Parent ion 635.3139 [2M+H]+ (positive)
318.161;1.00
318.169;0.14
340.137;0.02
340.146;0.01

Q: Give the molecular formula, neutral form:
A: C17H20FN3O2
Q: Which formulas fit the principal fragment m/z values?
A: 318.161 C17H21FN3O2+
Q: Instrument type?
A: Bruker timsTOF Pro 2
Q: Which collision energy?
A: 20 eV
Q: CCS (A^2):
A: 244.7
